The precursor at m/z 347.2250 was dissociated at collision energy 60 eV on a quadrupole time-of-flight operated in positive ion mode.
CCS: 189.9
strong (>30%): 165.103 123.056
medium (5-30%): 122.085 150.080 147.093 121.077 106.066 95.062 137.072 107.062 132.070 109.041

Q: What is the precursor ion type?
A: [M+H]+
Q: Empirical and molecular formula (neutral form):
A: C19H27FN4O
Q: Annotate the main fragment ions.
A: 165.103 C9H13N2O+, 150.080 C8H10N2O+, 123.056 C6H7N2O+, 109.041 C5H5N2O+
Q: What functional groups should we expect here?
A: amide, tertiary amine, benzene ring, pyrazole, aryl fluoride
Q: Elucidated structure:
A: CN(C)C(CNC(=O)c1cn(C)nc1C(C)(C)C)c1ccc(F)cc1
